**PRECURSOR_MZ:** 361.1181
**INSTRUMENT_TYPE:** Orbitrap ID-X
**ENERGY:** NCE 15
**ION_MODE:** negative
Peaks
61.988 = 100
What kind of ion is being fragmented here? [M+Cl]-. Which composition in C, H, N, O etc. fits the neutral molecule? C16H18N6O2. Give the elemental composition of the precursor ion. C16H18ClN6O2-. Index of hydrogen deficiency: 11.
